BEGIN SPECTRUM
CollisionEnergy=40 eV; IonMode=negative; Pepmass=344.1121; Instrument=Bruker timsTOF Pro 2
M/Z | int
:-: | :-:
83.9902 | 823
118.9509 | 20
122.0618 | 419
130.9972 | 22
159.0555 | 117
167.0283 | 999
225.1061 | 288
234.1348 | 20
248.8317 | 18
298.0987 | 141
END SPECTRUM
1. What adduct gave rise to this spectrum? [M+HCOO]-
2. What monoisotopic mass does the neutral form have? 299.1126
3. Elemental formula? C13H21N3OS2
4. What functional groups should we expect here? urea; thioether; thiazole
5. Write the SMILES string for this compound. CCC(NC(=O)NCC1(SC)CCC1)c1nccs1
